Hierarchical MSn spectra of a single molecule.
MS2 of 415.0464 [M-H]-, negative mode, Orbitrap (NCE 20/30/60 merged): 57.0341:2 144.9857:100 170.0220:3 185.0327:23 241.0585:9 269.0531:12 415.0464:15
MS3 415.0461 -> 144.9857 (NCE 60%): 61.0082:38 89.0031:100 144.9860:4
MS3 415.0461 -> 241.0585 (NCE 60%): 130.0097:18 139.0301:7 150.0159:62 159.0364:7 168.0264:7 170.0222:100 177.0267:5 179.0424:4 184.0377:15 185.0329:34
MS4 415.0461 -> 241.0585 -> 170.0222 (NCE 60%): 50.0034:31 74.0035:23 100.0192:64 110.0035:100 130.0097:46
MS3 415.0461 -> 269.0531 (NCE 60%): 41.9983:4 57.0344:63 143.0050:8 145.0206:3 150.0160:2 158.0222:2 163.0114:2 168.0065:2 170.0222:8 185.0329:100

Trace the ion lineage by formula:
C18H12ClF4N2O3- -(C12H9F3N2O2)-> C6H3ClFO-
- State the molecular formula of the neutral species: C18H13ClF4N2O3
- Name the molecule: S-23
- Top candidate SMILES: CC(O)(COc1ccc(Cl)c(F)c1)C(=O)Nc1ccc(C#N)c(C(F)(F)F)c1
